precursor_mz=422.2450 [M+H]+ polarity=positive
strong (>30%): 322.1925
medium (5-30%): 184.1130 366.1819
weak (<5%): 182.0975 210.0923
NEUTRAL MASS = 421.2365
CANDIDATE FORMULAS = C20H34F3N3OS (+0.6 ppm), C24H36ClNO3 (-1.5 ppm), C25H31N3O3 (+2.8 ppm), C17H32FN5O6 (+9.6 ppm); 66 CHNOPSFCl formulas within 10 ppm
FORMULA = C25H31N3O3
FRAGMENTS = 366.1819 C21H24N3O3+, 322.1925 C20H24N3O+, 210.0923 C14H12NO+, 184.1130 C13H14N+
SMILES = Cc1ccc2nc(C3CC3)cc(C(=O)N3CC4CN(C(=O)OC(C)(C)C)CC4C3)c2c1
INSTRUMENT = Bruker timsTOF Pro 2
COLLISION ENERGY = 40 eV
CCS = 203.2
